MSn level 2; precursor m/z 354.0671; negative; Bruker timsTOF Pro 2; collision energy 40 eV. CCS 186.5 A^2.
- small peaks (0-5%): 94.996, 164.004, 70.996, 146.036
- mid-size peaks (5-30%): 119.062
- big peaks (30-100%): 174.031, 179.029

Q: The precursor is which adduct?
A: [M-H]-
Q: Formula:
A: C16H13N5O3S
Q: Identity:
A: 3,5-dimethyl-4-oxo-N-(2-oxo-2,3-dihydro-1H-1,3-benzodiazol-5-yl)-3H,4H-thieno[2,3-d]pyrimidine-6-carboxamide
Q: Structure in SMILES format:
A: Cc1c(C(=O)Nc2ccc3[nH]c(=O)[nH]c3c2)sc2ncn(C)c(=O)c12
